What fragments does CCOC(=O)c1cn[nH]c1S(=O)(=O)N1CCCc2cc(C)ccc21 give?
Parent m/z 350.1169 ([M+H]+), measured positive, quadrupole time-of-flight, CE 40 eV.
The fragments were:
132.0812 7 C9H10N+
146.0968 22 C10H12N+
147.1048 100 C10H13N+
212.0825 3
CCS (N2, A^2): 178.9
